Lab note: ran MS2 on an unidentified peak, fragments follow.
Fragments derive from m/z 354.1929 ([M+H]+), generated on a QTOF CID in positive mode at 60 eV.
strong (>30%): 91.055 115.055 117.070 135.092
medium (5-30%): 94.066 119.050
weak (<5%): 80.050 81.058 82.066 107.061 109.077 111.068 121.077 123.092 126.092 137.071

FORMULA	C19H23N5O2
NAME	4-[(3S,4S)-4-methoxy-1-{[5-(4-methylphenyl)-1,3-oxazol-2-yl]methyl}pyrrolidin-3-yl]-1-methyl-1H-1,2,3-triazole
SMILES	COC1CN(Cc2ncc(-c3ccc(C)cc3)o2)CC1c1cn(C)nn1
